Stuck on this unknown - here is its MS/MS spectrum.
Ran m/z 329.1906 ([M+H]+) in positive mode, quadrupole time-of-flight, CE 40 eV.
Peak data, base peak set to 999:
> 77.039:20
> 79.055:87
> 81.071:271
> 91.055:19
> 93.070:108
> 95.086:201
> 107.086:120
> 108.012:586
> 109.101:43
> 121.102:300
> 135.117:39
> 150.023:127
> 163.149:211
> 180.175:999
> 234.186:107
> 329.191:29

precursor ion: C16H29N2O3S+
fragments: 180.175 C12H22N+, 121.102 C9H13+, 108.012 C2H6NO2S+
formula: C16H28N2O3S
smiles: CS(=O)(=O)NCCC(=O)N1CCCC1CC1CC2CCC1C2
name: N-{3-[2-({bicyclo[2.2.1]heptan-2-yl}methyl)pyrrolidin-1-yl]-3-oxopropyl}methanesulfonamide
